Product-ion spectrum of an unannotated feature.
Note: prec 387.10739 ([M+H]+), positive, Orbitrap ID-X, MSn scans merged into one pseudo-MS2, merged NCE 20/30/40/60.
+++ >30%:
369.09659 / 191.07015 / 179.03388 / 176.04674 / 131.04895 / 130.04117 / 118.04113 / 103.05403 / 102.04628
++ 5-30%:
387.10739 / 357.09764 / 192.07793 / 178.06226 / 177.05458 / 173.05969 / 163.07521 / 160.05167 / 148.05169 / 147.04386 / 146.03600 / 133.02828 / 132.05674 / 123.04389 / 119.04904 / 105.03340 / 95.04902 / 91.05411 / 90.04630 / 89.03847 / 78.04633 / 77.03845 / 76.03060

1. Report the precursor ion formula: C20H19O8+
2. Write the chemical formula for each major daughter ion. 369.09659 C20H17O7+, 191.07015 C11H11O3+, 179.03388 C9H7O4+, 131.04895 C9H7O+, 130.04117 C9H6O+, 118.04113 C8H6O+, 103.05403 C8H7+, 102.04628 C8H6+
3. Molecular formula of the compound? C20H18O8
4. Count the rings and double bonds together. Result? 12
5. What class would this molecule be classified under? Lignans, neolignans and related compounds > Coumarinolignans
6. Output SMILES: COc1cc(C2Oc3cc4oc(=O)ccc4cc3OC2CO)cc(OC)c1O
7. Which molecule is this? Moluccanin
8. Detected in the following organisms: Aleurites moluccanus
